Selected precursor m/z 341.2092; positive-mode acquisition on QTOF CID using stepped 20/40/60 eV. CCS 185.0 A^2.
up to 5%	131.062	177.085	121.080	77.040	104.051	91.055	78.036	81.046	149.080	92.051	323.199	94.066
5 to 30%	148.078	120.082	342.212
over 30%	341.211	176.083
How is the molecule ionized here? [M+H]+. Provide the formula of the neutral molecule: C18H24N6O. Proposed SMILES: Cc1cc(C2CCCN(C(=O)c3ccc(N4CCCC4)nn3)C2)n[nH]1.
